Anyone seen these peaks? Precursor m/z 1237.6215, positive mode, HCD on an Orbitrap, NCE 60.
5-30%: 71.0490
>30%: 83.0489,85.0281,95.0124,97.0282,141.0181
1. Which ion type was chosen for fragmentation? [M+H]+
2. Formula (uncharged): C59H96O27
3. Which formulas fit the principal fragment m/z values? 141.0181 C6H5O4+, 97.0282 C5H5O2+, 95.0124 C5H3O2+, 85.0281 C4H5O2+, 83.0489 C5H7O+
4. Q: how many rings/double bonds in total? 12
5. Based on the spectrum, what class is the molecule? Prenol lipids / Terpene glycosides
6. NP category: Terpenoids / Triterpenoids
7. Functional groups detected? carboxylic acid; alcohol; glycoside
8. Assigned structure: CC1OC(OC2C(OC3C(O)C(C(=O)O)OC(OC4CCC5(C)C(CCC6(C)C5CCC57OCC8(CCC(C)(C)CC85)C(O)CC67C)C4(C)C)C3OC3OC(CO)C(OC4OCC(O)C(O)C4O)C(O)C3O)OC(CO)C(O)C2O)C(O)C(O)C1O
9. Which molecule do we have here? Primulic acid 2
